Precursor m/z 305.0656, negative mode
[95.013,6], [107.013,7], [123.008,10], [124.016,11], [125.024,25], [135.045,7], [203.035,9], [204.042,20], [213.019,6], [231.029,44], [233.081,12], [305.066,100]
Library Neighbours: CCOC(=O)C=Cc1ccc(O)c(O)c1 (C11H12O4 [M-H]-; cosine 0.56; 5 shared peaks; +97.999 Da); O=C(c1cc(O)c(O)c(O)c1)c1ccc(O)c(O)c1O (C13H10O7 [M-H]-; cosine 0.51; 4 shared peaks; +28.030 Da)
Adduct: [M-H]-
Candidate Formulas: C10H15ClN4O5 (-0.7 ppm), C15H14O7 (-3.5 ppm), C13H13F3O5 (+4.5 ppm); 32 CHNOPSFCl formulas within 5 ppm
Formula: C15H14O7
Smiles: CCOC(=O)c1ccc(CC(=O)c2ccc(O)c(O)c2O)o1
Instrument: Orbitrap ID-X
Collision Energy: NCE 20/30/60 merged
